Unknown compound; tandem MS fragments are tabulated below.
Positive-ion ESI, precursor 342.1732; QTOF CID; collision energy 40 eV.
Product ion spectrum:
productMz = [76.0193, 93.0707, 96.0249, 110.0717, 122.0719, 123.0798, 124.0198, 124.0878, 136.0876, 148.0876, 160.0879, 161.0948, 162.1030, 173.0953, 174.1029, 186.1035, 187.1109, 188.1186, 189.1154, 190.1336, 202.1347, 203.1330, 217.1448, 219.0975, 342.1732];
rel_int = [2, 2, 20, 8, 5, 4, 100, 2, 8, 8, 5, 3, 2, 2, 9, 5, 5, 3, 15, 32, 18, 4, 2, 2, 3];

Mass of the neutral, [M+H]+ basis: 342.1732 - 1.0073 = 341.1659 Da
10 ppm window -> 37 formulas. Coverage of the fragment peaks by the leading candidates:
C15H21F2N5O2 -1.2 ppm, 100%
C18H20FN5O +2.2 ppm, 98%
C17H24FNO5 +6.1 ppm, 99%
C15H24FN5OS -7.7 ppm, 100%
No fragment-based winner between C18H20FN5O and C15H21F2N5O2; C18H20FN5O is assigned (+2.2 ppm, RDBE 11).
The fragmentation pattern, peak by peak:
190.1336 C11H16N3+, loss of C7H5FN2O
174.1029 C10H12N3+, loss of C8H9FN2O
124.0198 C6H3FNO+, loss of C12H18N4
110.0717 C5H8N3+, loss of C13H13FN2O
96.0249 C5H3FN+, loss of C13H18N4O
Observed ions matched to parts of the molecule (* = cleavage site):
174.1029 *C(c1nc(C2CC2)n[nH]1)C(*)C1CC1
124.0198 *C(=O)c1ccncc1F
110.0717 *c1nc(C2CC2)n[nH]1
96.0249 *c1ccncc1F
Answer: 4-[(3R,4R)-3-cyclopropyl-4-(3-cyclopropyl-1H-1,2,4-triazol-5-yl)pyrrolidine-1-carbonyl]-3-fluoropyridine; C18H20FN5O; O=C(c1ccncc1F)N1CC(c2nc(C3CC3)n[nH]2)C(C2CC2)C1
